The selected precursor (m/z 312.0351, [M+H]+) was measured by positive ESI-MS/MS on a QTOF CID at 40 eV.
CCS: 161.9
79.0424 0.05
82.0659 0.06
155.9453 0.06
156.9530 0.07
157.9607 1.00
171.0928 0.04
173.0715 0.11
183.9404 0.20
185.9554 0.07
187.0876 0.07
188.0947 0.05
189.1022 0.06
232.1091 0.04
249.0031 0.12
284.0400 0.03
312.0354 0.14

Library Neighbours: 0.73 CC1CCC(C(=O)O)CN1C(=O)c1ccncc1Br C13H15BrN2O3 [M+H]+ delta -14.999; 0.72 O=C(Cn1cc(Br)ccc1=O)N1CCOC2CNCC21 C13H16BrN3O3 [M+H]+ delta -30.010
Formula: C12H14BrN3O2
Precursor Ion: C12H15BrN3O2+
Fragments: 249.0031 C11H10BrN2+, 187.0876 C11H11N2O+, 185.9554 C6H5BrNO+, 183.9404 C6H3BrNO+, 173.0715 C10H9N2O+, 157.9607 C5H5BrN+, 156.9530 C5H4BrN+, 82.0659 C5H8N+
Smiles: CC1CN(C(=O)c2ccncc2Br)CC1C(N)=O
Name: (3S,4S)-1-(3-bromopyridine-4-carbonyl)-4-methylpyrrolidine-3-carboxamide
